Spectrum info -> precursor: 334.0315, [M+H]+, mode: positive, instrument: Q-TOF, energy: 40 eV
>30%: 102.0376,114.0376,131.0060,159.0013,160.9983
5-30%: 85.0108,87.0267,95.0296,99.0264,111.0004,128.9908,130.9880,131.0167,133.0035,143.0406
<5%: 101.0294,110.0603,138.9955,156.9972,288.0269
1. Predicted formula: C13H13ClFNO4S
2. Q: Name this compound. 3-[2-(2-chloro-4-fluorophenoxy)acetamido]thiolane-3-carboxylic acid
3. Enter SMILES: c1cc(F)cc(Cl)c1OCC(=O)NC1(C(=O)O)CCSC1
